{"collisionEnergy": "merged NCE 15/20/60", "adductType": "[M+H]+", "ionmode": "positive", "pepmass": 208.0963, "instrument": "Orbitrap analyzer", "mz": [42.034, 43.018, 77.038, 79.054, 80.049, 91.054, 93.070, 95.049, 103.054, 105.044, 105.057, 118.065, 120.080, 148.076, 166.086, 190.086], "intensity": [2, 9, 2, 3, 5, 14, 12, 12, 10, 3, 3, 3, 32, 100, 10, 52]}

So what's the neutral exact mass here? 207.0895. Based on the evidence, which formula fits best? C11H13NO3. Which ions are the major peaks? 190.086 C11H12NO2+; 148.076 C9H10NO+; 120.080 C8H10N+; 93.070 C7H9+; 91.054 C7H7+. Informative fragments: 77.038 = phenyl. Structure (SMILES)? CC(=O)Nc1c(C)cc(C)cc1C(=O)O. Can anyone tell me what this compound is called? 2-acetamido-3,5-dimethylbenzoic acid.
